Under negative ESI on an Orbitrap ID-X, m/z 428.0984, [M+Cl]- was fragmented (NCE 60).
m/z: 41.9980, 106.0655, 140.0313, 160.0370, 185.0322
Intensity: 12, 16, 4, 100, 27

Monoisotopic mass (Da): 393.1300. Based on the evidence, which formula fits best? C19H18F3N3O3. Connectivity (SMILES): Cc1ccc(N2CC(CNC(=O)Nc3ccccc3C(F)(F)F)OC2=O)cc1.
